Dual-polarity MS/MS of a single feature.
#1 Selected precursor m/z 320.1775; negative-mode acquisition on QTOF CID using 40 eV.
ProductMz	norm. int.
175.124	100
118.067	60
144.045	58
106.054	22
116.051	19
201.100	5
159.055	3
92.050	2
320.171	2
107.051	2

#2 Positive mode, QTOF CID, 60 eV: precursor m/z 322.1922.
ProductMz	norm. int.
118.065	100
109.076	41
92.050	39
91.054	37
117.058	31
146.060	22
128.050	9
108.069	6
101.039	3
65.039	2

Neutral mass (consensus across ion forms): 321.1848 from 320.1775 as [M-H]-; 321.1849 from 322.1922 as [M+H]+
Top-ranked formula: C20H23N3O
Major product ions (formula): from the [M+H]+ precursor, 118.065 C8H8N+; 117.058 C8H7N+; 109.076 C6H9N2+; 92.050 C6H6N+; 91.054 C7H7+
Annotation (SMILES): O=C(Nc1cccc(NC2CCCC2)c1)C1CC1c1cccnc1
Molecule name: N-[3-(cyclopentylamino)phenyl]-2-(pyridin-3-yl)cyclopropane-1-carboxamide
